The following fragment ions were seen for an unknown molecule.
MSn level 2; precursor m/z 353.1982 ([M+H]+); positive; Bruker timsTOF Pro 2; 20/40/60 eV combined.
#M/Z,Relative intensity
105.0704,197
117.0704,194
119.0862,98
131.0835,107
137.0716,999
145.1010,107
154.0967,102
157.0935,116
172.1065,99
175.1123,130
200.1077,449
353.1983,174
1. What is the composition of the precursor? C20H25N4O2+
2. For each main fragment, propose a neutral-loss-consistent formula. 175.1123 C12H15O+, 145.1010 C11H13+, 137.0716 C7H9N2O+, 117.0704 C9H9+, 105.0704 C8H9+
3. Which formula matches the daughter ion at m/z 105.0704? C8H9+
4. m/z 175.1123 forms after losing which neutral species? C8H10N4O
5. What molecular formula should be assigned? C20H24N4O2
6. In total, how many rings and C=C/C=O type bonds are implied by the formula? 11
7. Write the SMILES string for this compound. Cc1ccc(C2(c3noc(-c4cc(C(C)C)[nH]n4)n3)CCOCC2)cc1
8. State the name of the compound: 3-[4-(4-methylphenyl)oxan-4-yl]-5-[5-(propan-2-yl)-1H-pyrazol-3-yl]-1,2,4-oxadiazole
